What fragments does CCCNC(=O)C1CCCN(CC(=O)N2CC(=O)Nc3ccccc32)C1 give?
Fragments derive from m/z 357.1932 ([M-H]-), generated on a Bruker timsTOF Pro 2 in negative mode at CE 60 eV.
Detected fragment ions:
Peak m/z  norm. int.
102.0347  4
117.0453  100
119.0619  3
124.0769  4
129.0452  8
133.0406  26
145.0408  25
147.0558  15
